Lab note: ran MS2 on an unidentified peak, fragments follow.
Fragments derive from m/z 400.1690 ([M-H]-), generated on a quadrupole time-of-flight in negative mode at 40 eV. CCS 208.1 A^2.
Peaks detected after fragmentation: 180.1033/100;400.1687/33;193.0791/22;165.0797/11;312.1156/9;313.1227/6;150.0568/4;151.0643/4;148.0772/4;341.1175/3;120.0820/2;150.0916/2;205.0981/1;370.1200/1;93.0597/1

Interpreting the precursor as [M-H]- gives M = 400.1690 + 1.0073, i.e. 401.1763 Da.
103 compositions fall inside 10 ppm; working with C21H24FN3O4 (+3.0 ppm; RDBE 11).
The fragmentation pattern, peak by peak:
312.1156 C17H15FN3O2-, loss of C4H8O2
193.0791 C10H10FN2O-, loss of C11H13NO3
180.1033 C10H14NO2-, loss of C11H9FN2O2
165.0797 C9H11NO2-, loss of C12H12FN2O2
151.0643 C8H9NO2-, loss of C13H14FN2O2
148.0772 C9H10NO-, loss of C12H13FN2O3
Each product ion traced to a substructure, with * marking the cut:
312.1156 *Cc1c(C(=O)Nc2ccc(F)c(N3CCCC3=O)c2)[nH]c(C)c1*
193.0791 *Nc1ccc(F)c(N2CCCC2=O)c1
180.1033 *c1[nH]c(C)c(C(=O)OC)c1CCC
151.0643 *Cc1c(*)[nH]c(C)c1C(=O)OC
The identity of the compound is CCCc1c(C(=O)Nc2ccc(F)c(N3CCCC3=O)c2)[nH]c(C)c1C(=O)OC, formula C21H24FN3O4.
